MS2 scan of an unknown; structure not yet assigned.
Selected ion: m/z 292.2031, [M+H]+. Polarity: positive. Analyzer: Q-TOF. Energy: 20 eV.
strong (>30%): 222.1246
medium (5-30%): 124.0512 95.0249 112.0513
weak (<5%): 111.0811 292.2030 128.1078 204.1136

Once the [M+H]+ adduct is accounted for, M = 292.2031 - 1.0073 = 291.1958 Da.
10 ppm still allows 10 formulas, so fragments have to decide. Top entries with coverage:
C13H26FN3O3 0.0 ppm, 98%
C14H30NO3P -1.7 ppm, 100%
C15H30ClNO2 -2.3 ppm, 93%
C16H25N3O2 +3.9 ppm, 100%
C11H26ClN7 +6.9 ppm, 91%
Rather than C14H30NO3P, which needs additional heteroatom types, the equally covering C16H25N3O2 is selected (+3.9 ppm, RDBE 6).
Key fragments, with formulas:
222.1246 C11H16N3O2+, loss of C5H10
124.0512 C5H6N3O+, loss of C11H20O
111.0811 C7H11O+, loss of C9H15N3O
95.0249 C4H3N2O+, loss of C12H23NO
Cleavage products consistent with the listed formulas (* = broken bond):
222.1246 *n1nccc1C(=O)N1CC2(CCOCC2)C1
111.0811 *CC1(C*)CCOCC1
95.0249 *C(=O)c1ccnn1*
The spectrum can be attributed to 2-[1-(pentan-3-yl)-1H-pyrazole-5-carbonyl]-7-oxa-2-azaspiro[3.5]nonane, C16H25N3O2, CCC(CC)n1nccc1C(=O)N1CC2(CCOCC2)C1.
